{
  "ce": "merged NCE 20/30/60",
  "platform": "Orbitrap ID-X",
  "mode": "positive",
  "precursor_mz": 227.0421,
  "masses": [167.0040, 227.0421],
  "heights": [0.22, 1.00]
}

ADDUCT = [M+Na]+
CANDIDATE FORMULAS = C6H12F3O2P (+0.9 ppm), C8H10F2N2S (-1.9 ppm), C10H8N2O3 (-3.0 ppm); 6 CHNOPSFCl formulas within 5 ppm
FORMULA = C10H8N2O3
